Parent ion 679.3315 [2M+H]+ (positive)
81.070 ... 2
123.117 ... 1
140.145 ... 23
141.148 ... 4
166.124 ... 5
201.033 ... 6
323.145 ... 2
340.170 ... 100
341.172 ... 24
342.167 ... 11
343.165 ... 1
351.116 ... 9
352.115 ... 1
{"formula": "C16H25N3O3S", "precursor_ion": "C32H51N6O6S2+", "smiles": "Cc1[nH]c(C(=O)N2CCCC2C2CCCC2)c(C)c1S(N)(=O)=O", "name": "5-(2-cyclopentylpyrrolidine-1-carbonyl)-2,4-dimethyl-1H-pyrrole-3-sulfonamide", "instrument": "Bruker timsTOF Pro 2", "collision_energy": "20/40/60 eV combined", "ccs": "249.9"}
